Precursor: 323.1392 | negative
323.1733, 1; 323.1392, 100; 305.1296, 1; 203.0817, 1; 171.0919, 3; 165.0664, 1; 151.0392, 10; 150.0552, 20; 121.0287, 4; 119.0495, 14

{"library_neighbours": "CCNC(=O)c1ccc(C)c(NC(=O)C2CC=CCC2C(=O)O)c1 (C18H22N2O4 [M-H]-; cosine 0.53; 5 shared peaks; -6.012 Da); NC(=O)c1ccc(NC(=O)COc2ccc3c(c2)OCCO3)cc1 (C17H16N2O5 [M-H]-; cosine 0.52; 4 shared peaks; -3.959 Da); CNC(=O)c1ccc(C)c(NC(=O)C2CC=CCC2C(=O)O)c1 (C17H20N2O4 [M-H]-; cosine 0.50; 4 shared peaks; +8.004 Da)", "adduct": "[M-H]-", "formula": "C19H20N2O3", "groups": "amide, alcohol, methoxy, benzene ring", "smiles": "CCC1=NN(C(=O)c2ccc(OC)cc2)C(O)(c2ccccc2)C1", "instrument": "Orbitrap ID-X", "collision_energy": "NCE 20%"}
